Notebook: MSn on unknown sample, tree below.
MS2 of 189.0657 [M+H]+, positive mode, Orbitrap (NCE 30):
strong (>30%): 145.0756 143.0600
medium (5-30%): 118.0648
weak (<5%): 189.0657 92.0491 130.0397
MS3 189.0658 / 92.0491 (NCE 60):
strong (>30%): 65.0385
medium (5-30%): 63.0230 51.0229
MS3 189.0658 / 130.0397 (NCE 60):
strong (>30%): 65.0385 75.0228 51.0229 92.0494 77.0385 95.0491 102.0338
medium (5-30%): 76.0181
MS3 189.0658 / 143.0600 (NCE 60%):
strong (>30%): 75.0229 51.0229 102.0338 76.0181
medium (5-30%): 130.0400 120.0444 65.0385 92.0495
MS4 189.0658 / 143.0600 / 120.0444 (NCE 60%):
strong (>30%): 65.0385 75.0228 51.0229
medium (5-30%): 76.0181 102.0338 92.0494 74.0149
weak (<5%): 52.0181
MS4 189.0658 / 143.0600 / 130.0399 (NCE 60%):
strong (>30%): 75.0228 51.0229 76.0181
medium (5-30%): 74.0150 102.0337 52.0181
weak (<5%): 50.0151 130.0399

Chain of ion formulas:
C10H9N2O2+, minus CH2O2 gives C9H7N2+
Question: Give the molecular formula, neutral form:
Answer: C10H8N2O2
Question: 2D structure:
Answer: Cc1nc2ccccc2nc1C(=O)O
